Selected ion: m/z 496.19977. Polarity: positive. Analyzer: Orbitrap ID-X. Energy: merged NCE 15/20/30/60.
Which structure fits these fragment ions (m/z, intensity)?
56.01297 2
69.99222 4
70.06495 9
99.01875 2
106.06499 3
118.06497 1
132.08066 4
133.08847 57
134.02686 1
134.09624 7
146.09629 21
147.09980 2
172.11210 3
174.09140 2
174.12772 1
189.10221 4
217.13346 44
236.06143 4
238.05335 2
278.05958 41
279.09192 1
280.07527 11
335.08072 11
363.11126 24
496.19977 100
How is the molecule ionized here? [M+H]+. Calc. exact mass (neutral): 495.1940. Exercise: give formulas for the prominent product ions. 278.05958 C12H12N3O3S+, 217.13346 C13H17N2O+, 133.08847 C9H11N+. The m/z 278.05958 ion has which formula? C12H12N3O3S+. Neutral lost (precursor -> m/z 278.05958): C13H18N2O. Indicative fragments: 70.06495 = pyrrolinium (proline/pyrrolidine immonium). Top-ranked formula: C25H29N5O4S. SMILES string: O=C(NCCCN1CCCc2ccccc21)c1nnc(-c2ccc(S(=O)(=O)N3CCCC3)cc2)o1.
